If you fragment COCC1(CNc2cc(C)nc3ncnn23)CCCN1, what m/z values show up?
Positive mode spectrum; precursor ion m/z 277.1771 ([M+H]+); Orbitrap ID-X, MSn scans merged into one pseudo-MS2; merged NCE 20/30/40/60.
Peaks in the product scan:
44.0494 10
45.0334 5
54.0338 4
67.0290 5
68.0493 3
70.0650 5
79.0541 5
80.0494 23
81.0572 19
95.0491 4
96.0807 100
98.0963 12
108.0556 6
109.0508 22
128.1069 23
150.0774 59
245.1511 6
277.1774 54
